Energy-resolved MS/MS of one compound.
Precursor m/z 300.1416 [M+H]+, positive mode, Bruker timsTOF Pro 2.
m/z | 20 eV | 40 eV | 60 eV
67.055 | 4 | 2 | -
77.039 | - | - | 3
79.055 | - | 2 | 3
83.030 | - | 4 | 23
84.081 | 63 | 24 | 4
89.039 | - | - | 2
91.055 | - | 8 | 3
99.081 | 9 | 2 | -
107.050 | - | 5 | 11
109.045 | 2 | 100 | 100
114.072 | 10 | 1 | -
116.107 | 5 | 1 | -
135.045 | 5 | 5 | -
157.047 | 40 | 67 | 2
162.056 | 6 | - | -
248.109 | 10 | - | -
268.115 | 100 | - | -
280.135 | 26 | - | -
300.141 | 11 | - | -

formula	C15H19F2NO3
smiles	COCC1CCC1NC(=O)Cc1ccccc1OC(F)F
